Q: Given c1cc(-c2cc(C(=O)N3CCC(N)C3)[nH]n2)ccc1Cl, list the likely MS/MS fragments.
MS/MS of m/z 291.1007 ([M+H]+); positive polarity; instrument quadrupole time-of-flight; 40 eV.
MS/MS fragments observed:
mz | norm. int. | assignment
205.017 | 1.00 | C10H6ClN2O+
150.011 | 0.23 | 
177.023 | 0.05 | C9H6ClN2+
149.016 | 0.04 | 
246.043 | 0.04 | C12H9ClN3O+
245.060 | 0.02 | C12H10ClN4+
